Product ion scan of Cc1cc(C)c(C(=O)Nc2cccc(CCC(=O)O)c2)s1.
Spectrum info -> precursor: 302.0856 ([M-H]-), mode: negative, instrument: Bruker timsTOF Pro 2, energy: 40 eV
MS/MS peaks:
tall [30-100%]: [111.0277 [C6H7S-]]
medium [5-30%]: [146.0613 [C9H8NO-] / 190.0516 [C10H8NO3-] / 70.9962 / 118.0659 [C8H8N-]]
short [0-5%]: [109.0122 [C6H5S-]]
CCS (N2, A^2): 173.6
